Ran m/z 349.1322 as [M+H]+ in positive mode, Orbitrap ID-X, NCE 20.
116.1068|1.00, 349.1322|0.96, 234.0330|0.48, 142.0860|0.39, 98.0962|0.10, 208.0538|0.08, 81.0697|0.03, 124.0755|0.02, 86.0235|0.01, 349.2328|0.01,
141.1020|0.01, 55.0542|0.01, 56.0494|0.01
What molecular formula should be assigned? C16H20N4O3S
Compound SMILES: COc1ccc(-c2nnc(NC(=O)N3CC(O)C(C)(C)C3)s2)cc1
Common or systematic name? 4-hydroxy-N-[5-(4-methoxyphenyl)-1,3,4-thiadiazol-2-yl]-3,3-dimethylpyrrolidine-1-carboxamide
